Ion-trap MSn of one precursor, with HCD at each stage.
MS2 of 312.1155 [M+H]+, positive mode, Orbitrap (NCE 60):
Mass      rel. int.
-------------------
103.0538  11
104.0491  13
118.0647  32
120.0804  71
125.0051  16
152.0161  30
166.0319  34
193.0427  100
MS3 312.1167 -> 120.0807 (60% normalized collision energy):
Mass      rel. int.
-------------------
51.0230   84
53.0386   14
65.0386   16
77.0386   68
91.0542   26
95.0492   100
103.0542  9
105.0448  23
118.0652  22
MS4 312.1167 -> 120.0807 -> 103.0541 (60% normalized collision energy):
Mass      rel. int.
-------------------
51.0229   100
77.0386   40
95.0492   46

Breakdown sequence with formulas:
C17H18N3OS+ -(C9H8N2OS)-> C8H10N+ -(H3N)-> C8H7+
FORMULA: C17H17N3OS
SMILES: Oc1ccc2nc(N3CCN(c4ccccc4)CC3)sc2c1
